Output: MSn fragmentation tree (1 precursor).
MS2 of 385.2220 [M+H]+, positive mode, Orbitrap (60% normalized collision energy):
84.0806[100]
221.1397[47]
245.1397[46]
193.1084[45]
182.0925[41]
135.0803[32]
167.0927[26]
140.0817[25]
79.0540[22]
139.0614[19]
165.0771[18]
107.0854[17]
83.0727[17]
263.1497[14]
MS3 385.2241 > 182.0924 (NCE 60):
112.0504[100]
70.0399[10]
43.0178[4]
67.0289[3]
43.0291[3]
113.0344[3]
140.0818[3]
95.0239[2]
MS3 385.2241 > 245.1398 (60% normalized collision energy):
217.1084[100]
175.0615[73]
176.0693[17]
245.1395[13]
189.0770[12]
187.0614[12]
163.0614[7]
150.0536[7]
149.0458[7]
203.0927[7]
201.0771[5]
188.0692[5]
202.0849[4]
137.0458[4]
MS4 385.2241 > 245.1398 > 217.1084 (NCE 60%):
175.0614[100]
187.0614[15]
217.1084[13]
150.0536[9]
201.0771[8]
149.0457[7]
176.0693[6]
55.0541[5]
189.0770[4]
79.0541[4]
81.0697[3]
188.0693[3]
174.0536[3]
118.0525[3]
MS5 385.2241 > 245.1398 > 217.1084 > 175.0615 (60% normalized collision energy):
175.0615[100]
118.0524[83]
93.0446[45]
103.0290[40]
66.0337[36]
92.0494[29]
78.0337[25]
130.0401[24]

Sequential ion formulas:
C21H29N4O3+ -(C13H17NO)-> C8H12N3O2+
C21H29N4O3+ -(C8H12O2)-> C13H17N4O+ -(C2H4)-> C11H13N4O+ -(C3H6)-> C8H7N4O+
1. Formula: C21H28N4O3
2. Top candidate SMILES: CCc1ccc(OCC(=O)Nc2cnn(CC)c(=O)c2N2CCCCC2)cc1
3. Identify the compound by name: N-[1-ETHYL-6-OXO-5-(PIPERIDIN-1-YL)-1,6-DIHYDROPYRIDAZIN-4-YL]-2-(4-ETHYLPHENOXY)ACETAMIDE
